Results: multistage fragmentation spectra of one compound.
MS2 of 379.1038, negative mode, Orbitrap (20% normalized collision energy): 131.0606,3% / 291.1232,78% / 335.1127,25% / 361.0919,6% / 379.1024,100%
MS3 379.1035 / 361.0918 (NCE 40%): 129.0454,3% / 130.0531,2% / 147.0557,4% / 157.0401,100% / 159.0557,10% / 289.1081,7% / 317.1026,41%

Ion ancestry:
C19H15N4O5-, minus H2O gives C19H13N4O4-
ADDUCT	[M-H]-
FORMULA	C19H16N4O5
SMILES	O=C(O)Cc1ccc(Nc2nccc(Nc3ccc(O)c(C(=O)O)c3)n2)cc1
